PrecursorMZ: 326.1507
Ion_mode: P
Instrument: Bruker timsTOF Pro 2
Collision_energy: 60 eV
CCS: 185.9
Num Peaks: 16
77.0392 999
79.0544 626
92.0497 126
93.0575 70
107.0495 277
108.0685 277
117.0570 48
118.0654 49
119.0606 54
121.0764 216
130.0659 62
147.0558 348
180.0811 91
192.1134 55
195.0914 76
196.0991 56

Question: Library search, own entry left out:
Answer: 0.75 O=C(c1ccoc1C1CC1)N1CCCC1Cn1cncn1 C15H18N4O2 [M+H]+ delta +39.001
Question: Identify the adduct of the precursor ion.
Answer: [M+H]+
Question: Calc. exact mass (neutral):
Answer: 325.1426
Question: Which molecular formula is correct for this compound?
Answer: C18H19N3O3
Question: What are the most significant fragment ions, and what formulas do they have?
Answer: 147.0558 C8H7N2O+; 108.0685 C6H8N2+; 107.0495 C7H7O+; 79.0544 C6H7+; 77.0392 C6H5+
Question: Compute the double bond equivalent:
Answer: 11
Question: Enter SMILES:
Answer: O=C(Nc1cccc(N2CCCNC2=O)c1)C1CC1c1ccco1
